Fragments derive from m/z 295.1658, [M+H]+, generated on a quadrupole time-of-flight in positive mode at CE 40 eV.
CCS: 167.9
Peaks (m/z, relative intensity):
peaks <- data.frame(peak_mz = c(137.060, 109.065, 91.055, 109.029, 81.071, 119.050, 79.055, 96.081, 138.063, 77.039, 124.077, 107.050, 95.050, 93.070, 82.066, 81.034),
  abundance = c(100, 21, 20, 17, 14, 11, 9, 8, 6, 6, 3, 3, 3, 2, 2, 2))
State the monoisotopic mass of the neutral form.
294.1580
Can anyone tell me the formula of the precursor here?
C15H23N2O4+
For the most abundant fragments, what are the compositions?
137.060 C8H9O2+; 119.050 C8H7O+; 109.065 C7H9O+; 109.029 C6H5O2+; 96.081 C6H10N+; 91.055 C7H7+; 81.071 C6H9+; 79.055 C6H7+
Calculated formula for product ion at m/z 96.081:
C6H10N+
Which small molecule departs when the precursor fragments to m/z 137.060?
C7H14N2O2
Q: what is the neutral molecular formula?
C15H22N2O4
Ring/double-bond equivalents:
6
Substructure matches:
amide; alcohol; piperidine; furan
Connectivity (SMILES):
CC(C)c1ccoc1C(=O)N1CCCC(O)(CC(N)=O)C1
Compound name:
2-{3-hydroxy-1-[3-(propan-2-yl)furan-2-carbonyl]piperidin-3-yl}acetamide
